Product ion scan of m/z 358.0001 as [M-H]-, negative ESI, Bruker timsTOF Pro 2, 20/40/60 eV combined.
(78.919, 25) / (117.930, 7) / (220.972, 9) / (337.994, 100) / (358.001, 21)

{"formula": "C16H11BrFN3O", "smiles": "c1(Br)c(-c2ccccc2)n[nH]c1C(=O)Nc1ccccc1F"}
